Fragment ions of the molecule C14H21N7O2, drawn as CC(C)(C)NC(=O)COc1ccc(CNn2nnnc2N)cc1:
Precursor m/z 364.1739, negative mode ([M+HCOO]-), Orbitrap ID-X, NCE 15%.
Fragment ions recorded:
# abundant (30-100%)
44.998, 84.031
# less abundant (5-30%)
318.168, 364.173
